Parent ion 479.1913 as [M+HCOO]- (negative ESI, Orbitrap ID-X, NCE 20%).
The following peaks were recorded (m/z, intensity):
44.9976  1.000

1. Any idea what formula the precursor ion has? C23H26F3N4O4-
2. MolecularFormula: C22H25F3N4O2
3. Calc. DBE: 11
4. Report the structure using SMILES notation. COc1ccc(CCNC(=O)N2CCC3CN(c4ccc(C(F)(F)F)cn4)CC32)cc1
